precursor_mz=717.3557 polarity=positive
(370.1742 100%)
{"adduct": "[2M+Na]+", "formula": "C18H25N3O4", "rdbe": "8", "instrument": "Bruker timsTOF Pro 2", "collision_energy": "20 eV", "ccs": "253.2"}
